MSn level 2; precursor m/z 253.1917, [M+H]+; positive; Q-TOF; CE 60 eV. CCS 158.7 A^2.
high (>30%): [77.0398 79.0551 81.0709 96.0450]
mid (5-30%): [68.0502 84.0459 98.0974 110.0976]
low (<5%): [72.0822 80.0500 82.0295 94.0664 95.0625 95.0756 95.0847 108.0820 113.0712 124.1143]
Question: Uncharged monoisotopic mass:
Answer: 252.1838
Question: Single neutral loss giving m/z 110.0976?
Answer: C7H13NO2
Question: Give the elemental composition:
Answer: C14H24N2O2
Question: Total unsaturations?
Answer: 4
Question: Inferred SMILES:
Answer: Cc1cc(CN(C(C)C)C2CCCCC2O)on1
